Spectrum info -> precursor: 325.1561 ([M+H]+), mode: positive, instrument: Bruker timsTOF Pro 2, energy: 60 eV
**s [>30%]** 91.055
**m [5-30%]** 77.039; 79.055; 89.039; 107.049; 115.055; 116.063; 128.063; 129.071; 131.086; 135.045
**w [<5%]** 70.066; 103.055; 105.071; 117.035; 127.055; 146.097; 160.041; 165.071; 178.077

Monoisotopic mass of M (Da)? 324.1474
Ion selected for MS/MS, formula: C19H21N2O3+
Product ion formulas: 131.086 C10H11+; 116.063 C9H8+; 91.055 C7H7+
Fragment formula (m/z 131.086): C10H11+
If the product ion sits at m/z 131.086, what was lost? C9H10N2O3
Do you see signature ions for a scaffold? 91.055 = benzyl/tropylium, 77.039 = phenyl
Neutral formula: C19H20N2O3
Unsaturation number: 11
Functional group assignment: carboxylic acid, urea, benzene ring
Please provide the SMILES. O=C(NCc1cccc(C(=O)O)c1)NCC1CC1c1ccccc1
